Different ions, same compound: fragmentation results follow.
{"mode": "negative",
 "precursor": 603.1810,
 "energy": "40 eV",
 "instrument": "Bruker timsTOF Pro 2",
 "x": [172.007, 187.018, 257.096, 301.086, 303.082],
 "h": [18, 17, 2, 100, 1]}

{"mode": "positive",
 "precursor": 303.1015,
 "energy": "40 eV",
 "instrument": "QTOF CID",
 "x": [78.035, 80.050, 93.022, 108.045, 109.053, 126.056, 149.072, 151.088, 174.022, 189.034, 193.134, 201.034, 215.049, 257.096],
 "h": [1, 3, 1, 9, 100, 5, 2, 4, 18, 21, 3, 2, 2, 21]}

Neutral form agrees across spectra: 302.0941 from 603.1810 as [2M-H]-; 302.0942 from 303.1015 as [M+H]+.
Formula: C12H18N2O5S
Fragments: from the [2M-H]- precursor, 301.086 C12H17N2O5S-, 187.018 C6H7N2O3S-, 172.007 C6H6NO3S-
Smiles: COc1cncc(S(=O)(=O)NC(CC(C)C)C(=O)O)c1
